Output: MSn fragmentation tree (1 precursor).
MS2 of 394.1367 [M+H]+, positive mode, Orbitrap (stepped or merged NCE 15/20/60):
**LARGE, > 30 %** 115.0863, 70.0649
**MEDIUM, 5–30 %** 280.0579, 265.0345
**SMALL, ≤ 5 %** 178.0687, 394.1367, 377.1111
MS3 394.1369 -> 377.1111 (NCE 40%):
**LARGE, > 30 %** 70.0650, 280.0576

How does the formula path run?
C17H24N5O2S2+ -(H3N)-> C17H21N4O2S2+
1. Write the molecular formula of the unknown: C17H23N5O2S2
2. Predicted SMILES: Cc1nc(NC(=O)N2CCCC2C(N)=O)sc1-c1csc(C(C)(C)C)n1
3. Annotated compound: A66
